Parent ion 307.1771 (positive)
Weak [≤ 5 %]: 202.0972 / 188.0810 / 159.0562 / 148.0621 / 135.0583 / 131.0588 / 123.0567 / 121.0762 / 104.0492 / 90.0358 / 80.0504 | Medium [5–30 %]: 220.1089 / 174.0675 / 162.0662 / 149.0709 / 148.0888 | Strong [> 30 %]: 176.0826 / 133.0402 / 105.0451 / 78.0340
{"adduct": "[M+H]+", "formula": "C15H22N4O3", "groups": "urea; pyridine; morpholine", "smiles": "Cc1nc(N2CCOCC2)ccc1NC(=O)N1CCOCC1", "instrument": "Bruker timsTOF Pro 2", "collision_energy": "60 eV", "ccs": "180.1"}
